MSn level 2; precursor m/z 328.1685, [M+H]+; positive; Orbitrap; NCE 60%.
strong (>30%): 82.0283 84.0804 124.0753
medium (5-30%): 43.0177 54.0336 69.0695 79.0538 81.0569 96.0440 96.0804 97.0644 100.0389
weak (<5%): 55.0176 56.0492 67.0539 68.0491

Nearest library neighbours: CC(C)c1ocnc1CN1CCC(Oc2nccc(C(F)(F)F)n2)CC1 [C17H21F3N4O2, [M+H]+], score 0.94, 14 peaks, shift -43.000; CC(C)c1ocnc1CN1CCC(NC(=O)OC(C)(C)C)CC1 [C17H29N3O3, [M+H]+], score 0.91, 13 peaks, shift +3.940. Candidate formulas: C13H27FNO5P (+0.4 ppm), C15H25N3O3S (-1.3 ppm), C12H23F2N3O5 (+2.0 ppm); 17 CHNOPSFCl formulas within 5 ppm. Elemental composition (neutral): C15H25N3O3S. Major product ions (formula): 124.0753 C7H10NO+, 84.0804 C5H10N+, 82.0283 C4H4NO+. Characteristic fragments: 84.0804 = tetrahydropyridinium (piperidine type). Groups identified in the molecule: tertiary amine; sulfonamide; piperidine. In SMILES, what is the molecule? N(C1CCCN(Cc2ncoc2C(C)C)C1)S(=O)(=O)C1CC1.
